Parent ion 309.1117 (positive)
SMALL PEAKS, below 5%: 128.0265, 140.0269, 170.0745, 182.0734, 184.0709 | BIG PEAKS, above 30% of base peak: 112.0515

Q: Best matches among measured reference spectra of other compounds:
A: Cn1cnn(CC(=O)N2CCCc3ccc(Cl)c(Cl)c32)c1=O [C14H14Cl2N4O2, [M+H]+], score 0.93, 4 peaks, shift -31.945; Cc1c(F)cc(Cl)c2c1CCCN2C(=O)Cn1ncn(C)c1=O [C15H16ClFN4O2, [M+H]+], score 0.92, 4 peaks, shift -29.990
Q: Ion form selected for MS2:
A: [M+H]+
Q: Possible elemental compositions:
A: C6H19Cl2FN8O (+0.4 ppm), C7H16F4N6OS (+0.6 ppm), C14H17ClN4O2 (+1.4 ppm); 53 CHNOPSFCl formulas within 10 ppm
Q: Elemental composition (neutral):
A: C14H17ClN4O2
Q: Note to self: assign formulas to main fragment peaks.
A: 182.0734 C10H13ClN+, 140.0269 C7H7ClN+, 112.0515 C4H6N3O+
Q: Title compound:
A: N-(4-chlorophenyl)-2-(4-methyl-5-oxo-4,5-dihydro-1H-1,2,4-triazol-1-yl)-N-propylacetamide
Q: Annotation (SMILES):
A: CCCN(C(=O)Cn1ncn(C)c1=O)c1ccc(Cl)cc1
Q: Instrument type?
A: Bruker timsTOF Pro 2
Q: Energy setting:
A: 40 eV
Q: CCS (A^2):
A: 170.4
